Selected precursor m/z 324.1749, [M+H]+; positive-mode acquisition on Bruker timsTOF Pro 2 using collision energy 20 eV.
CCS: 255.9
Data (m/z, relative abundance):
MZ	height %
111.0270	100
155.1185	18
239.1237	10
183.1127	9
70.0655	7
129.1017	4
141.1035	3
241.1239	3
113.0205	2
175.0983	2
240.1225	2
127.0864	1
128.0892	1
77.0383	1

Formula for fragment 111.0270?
C6H7S+
State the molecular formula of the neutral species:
C16H25N3O2S
double_bond_equivalents:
6
Any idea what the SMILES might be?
Cc1ccsc1CN(C)C(=O)C1CCCN1C(=O)NC(C)C
